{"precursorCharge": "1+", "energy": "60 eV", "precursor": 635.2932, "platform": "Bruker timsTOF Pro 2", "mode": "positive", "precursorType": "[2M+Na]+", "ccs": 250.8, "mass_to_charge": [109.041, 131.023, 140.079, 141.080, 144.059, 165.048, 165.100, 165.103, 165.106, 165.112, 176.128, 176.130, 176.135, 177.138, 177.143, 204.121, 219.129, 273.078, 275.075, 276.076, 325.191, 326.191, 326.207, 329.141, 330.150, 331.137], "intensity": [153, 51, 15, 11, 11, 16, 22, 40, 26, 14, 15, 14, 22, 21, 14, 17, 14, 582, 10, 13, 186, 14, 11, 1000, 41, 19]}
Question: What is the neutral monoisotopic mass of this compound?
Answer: 306.1514
Question: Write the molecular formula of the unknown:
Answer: C15H22N4OS
Question: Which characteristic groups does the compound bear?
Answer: amide; pyrazole; thiazole
Question: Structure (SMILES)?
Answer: Cc1c(C(=O)N(C)CCc2nccs2)cnn1C(C)(C)C
Question: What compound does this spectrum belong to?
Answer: 1-tert-butyl-N,5-dimethyl-N-[2-(1,3-thiazol-2-yl)ethyl]-1H-pyrazole-4-carboxamide
